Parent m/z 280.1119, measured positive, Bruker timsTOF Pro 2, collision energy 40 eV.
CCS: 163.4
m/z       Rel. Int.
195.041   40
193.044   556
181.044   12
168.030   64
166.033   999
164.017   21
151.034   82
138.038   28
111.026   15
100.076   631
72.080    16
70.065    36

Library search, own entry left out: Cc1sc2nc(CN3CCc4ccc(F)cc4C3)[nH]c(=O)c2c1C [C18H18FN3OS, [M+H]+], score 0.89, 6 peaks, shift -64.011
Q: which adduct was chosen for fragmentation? [M+H]+
MONOISOTOPIC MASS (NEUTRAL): 279.1041
Which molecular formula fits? C13H17N3O2S
Fragmentation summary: 193.044 C9H9N2OS+, 151.034 C7H7N2S+, 100.076 C5H10NO+, 70.065 C4H8N+
Which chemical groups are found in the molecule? tertiary amine, morpholine, thiophene, pyrimidine
Molecular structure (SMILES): O1CCN(Cc2nc3sc(C)c(C)c3c(=O)[nH]2)CC1
